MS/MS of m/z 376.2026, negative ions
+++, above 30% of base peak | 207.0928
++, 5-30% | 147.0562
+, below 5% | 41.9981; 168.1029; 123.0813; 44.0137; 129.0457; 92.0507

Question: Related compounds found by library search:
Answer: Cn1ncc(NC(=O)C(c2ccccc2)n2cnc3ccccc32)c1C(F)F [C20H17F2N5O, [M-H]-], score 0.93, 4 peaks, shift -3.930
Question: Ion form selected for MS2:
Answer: [M-H]-
Question: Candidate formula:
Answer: C23H27N3O2
Question: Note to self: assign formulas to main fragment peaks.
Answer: 207.0928 C14H11N2-; 168.1029 C9H14NO2-; 123.0813 C8H11O-; 44.0137 CH2NO-; 41.9981 CNO-
Question: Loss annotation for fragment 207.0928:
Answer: C9H15NO2
Question: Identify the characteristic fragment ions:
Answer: 41.9981 = cyanate
Question: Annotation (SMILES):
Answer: O=C(NC1CCCCCC1CO)C(c1ccccc1)n1cnc2ccccc21
Question: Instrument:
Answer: Orbitrap ID-X
Question: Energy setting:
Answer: NCE 30%
